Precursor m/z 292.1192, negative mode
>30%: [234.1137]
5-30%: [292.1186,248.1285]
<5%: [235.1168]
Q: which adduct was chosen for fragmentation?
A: [M-H]-
Q: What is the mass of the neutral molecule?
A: 293.1263
Q: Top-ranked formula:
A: C15H19NO5
Q: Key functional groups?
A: carboxylic acid; amide; benzene ring
Q: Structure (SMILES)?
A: O=C(O)COc1cccc(C(=O)NCC2CCCOC2)c1
Q: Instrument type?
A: Bruker timsTOF Pro 2
Q: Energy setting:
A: 20 eV
Q: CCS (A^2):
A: 179.2
